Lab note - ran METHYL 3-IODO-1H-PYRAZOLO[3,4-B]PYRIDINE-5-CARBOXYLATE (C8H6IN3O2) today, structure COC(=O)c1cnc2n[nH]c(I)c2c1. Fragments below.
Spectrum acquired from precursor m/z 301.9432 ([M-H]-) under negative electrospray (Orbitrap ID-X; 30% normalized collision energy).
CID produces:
64.0059/29
65.0138/23
116.0244/202 C6H2N3-
126.9039/206 I-
131.0478/97 C7H5N3-
144.0192/105 C7H2N3O-
147.0190/35 C7H3N2O2-
174.0294/999 C8H4N3O2-
175.0373/68 C8H5N3O2-
301.9410/246 C8H5IN3O2-
